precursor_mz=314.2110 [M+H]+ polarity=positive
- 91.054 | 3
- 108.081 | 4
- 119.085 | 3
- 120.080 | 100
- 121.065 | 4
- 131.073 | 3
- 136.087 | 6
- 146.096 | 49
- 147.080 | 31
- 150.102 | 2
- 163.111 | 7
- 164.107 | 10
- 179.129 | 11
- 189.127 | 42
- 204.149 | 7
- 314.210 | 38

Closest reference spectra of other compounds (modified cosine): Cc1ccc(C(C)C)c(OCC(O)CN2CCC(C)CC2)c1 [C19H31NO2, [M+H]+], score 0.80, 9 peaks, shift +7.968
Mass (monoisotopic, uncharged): 313.2042
Empirical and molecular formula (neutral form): C20H27NO2
Determine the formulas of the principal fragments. 189.127 C13H17O+, 164.107 C10H14NO+, 147.080 C10H11O+, 146.096 C10H12N+, 120.080 C8H10N+
What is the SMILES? Cc1ccc(NCC(O)COc2cc(C)ccc2C(C)C)cc1
Give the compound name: 1-(2-isopropyl-5-methylphenoxy)-3-(4-toluidino)-2-propanol
Which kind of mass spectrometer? Orbitrap ID-X
Collision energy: NCE 30%
